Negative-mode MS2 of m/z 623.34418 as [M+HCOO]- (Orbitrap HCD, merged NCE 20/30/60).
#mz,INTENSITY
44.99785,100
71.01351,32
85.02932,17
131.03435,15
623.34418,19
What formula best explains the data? C32H50O9. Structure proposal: CC1CCC2(OC1)OC1CC3C4CC=C5CC(O)CC(OC6OCC(O)C(O)C6O)C5(C)C4CCC3(C)C1(O)C2C.
